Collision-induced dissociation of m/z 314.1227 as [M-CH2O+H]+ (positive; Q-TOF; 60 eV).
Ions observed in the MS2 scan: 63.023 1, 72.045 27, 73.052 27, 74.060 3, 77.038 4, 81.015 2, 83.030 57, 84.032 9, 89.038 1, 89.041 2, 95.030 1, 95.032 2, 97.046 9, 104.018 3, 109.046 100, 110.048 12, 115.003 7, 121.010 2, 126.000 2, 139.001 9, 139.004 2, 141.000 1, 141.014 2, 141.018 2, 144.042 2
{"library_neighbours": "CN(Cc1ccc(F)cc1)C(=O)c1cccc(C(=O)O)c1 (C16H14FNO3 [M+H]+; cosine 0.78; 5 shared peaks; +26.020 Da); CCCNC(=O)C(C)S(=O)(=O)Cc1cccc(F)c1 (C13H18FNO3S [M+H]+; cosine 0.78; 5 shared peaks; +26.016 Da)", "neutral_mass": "343.1254", "formula": "C16H22FNO4S", "fragments": "109.046 C7H6F+, 83.030 C5H4F+, 72.045 C3H6NO+", "smiles": "CC(C(=O)NC(C)(C)C)S(=O)Cc1cc(F)cc2c1OCOC2"}
